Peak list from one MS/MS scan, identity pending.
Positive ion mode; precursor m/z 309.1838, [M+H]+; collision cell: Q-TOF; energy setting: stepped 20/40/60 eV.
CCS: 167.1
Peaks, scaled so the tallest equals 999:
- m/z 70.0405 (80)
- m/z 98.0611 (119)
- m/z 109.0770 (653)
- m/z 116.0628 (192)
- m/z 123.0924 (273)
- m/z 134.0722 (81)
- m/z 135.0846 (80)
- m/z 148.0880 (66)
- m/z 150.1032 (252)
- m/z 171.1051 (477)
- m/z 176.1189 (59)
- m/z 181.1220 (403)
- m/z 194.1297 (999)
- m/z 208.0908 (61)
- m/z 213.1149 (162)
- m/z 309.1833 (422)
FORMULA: C14H21FN6O
SMILES: Cc1n[nH]c(C)c1C1COCCN1Cc1ncnn1CCF
NAME: 3-(3,5-dimethyl-1H-pyrazol-4-yl)-4-{[1-(2-fluoroethyl)-1H-1,2,4-triazol-5-yl]methyl}morpholine
